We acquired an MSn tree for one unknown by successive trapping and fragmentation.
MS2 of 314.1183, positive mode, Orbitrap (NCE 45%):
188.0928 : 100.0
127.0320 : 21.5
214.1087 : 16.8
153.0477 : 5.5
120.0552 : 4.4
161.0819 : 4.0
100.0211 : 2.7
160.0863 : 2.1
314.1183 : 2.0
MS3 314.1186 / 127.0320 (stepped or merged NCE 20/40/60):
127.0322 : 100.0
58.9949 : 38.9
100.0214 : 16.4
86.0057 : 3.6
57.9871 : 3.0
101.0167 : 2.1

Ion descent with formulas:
C14H16N7S+, minus C9H9N5 gives C5H7N2S+
Question: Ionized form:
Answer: [M+H]+
Question: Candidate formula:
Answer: C14H15N7S
Question: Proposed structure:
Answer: c1cnn(-c2ccc(N3CCN(c4nccs4)CC3)nn2)c1
